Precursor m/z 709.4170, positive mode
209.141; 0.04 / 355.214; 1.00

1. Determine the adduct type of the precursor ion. [2M+H]+
2. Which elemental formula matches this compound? C20H26N4O2
3. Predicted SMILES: COC1CC(c2nnc3n2CCC3)N(C(=O)Cc2cc(C)ccc2C)C1
4. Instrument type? Bruker timsTOF Pro 2
5. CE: 40 eV
6. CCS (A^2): 263.3
